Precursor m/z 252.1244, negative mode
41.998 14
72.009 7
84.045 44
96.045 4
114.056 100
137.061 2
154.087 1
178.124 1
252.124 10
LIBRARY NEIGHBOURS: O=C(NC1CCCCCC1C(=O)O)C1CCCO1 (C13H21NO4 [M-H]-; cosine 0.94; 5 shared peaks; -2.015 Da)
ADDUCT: [M-H]-
CANDIDATE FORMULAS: C13H19NO4 (+1.1 ppm), C11H21F2NOS (+1.9 ppm), C10H20FNO5 (-3.5 ppm), C14H15N5 (-4.2 ppm), C8H20ClN5O2 (+4.4 ppm)
FORMULA: C13H19NO4
DIAGNOSTIC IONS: 41.998 = cyanate
SMILES: O=C(NC1C2CCC(C2)C1C(=O)O)C1CCCO1
INSTRUMENT: Orbitrap ID-X
COLLISION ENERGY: 45% (normalized)
